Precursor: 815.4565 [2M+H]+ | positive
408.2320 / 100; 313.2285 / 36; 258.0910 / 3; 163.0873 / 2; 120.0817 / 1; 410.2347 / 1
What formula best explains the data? C21H33N3O3S. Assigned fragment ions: 313.2285 C20H29N2O+. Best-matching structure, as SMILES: CNS(=O)(=O)Cc1ccc(CNC(=O)NC2CCC3(CCCCC3)CC2)cc1. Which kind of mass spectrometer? Bruker timsTOF Pro 2. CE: 40 eV. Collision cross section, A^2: 289.1.
